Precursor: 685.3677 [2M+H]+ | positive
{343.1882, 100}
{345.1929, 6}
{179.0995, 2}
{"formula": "C17H22N6O2", "smiles": "Cc1cc(N2CCC(NC(=O)c3ccnc(N(C)C)c3)C2=O)n(C)n1", "instrument": "Bruker timsTOF Pro 2", "collision_energy": "40 eV", "ccs": "258.8"}
